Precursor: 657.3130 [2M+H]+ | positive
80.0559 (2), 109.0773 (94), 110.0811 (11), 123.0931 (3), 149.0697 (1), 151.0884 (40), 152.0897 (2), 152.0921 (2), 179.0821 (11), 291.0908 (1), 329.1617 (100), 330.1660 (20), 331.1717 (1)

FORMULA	C17H20N4O3
NAME	3-(3,4-dimethoxyphenyl)-5-[2-(3,5-dimethyl-1H-pyrazol-4-yl)ethyl]-1,2,4-oxadiazole
SMILES	COc1ccc(-c2noc(CCc3c(C)n[nH]c3C)n2)cc1OC
INSTRUMENT	Bruker timsTOF Pro 2
COLLISION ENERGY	40 eV
CCS	236.7
